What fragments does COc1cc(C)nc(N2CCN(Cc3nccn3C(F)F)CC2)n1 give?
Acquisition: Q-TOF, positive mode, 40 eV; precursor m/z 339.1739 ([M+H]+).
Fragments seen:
82.0662 / 5
109.0766 / 2
123.0561 / 4
140.0828 / 21
152.0822 / 3
164.0826 / 4
166.0986 / 81
178.0981 / 4
190.0984 / 4
192.1139 / 100
221.1404 / 30
